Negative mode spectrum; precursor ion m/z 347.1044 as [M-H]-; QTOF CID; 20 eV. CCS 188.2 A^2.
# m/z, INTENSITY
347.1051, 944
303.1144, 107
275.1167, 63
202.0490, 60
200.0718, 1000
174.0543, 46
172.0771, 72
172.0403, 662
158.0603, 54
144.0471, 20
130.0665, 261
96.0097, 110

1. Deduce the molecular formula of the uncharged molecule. C20H16N2O4
2. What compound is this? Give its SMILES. c1ccc2c(c1)CN(C(=O)c1cc(-c3ccccc3)no1)C(C(=O)O)C2
